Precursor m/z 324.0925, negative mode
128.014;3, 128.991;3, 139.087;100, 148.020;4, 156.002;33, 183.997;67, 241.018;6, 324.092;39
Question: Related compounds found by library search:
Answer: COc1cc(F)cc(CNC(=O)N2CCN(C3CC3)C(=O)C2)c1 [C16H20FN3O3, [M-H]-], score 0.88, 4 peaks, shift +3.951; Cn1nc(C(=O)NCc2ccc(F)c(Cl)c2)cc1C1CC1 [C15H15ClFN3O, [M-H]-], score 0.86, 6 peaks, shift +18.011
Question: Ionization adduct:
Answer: [M-H]-
Question: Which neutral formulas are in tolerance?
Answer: C15H17ClFN3O2 (+1.4 ppm), C13H22ClFNO3P (-3.7 ppm), C15H19NO5S (+4.3 ppm), C17H16N3O2P (+5.4 ppm), C11H21FN3O3PS (-8.5 ppm); 54 CHNOPSFCl formulas within 10 ppm
Question: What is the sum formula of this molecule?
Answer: C15H17ClFN3O2
Question: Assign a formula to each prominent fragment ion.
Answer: 241.018 C10H7ClFN2O2-; 183.997 C8H4ClFNO-; 156.002 C7H4ClFN-; 148.020 C8H3FNO-; 139.087 C7H11N2O-; 128.991 C6H3ClF-; 128.014 C8H2NO-
Question: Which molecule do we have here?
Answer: N-[(3-chloro-4-fluorophenyl)methyl]-3-(cyclopropylmethyl)-4-oxoimidazolidine-1-carboxamide
Question: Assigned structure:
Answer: C1C(=O)N(CC2CC2)CN1C(=O)NCc1ccc(F)c(Cl)c1
Question: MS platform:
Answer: Bruker timsTOF Pro 2
Question: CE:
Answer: stepped 20/40/60 eV
Question: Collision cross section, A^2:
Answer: 180.1
